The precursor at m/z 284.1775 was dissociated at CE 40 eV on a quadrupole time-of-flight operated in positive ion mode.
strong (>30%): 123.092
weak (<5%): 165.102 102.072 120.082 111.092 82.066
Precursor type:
[M+H]+
Write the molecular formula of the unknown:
C14H22FN3O2
Note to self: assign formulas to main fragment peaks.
165.102 C9H13N2O+; 123.092 C7H11N2+
Elucidated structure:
Cc1nn(C)c(C)c1CCC(=O)N1CC(F)CC1CO
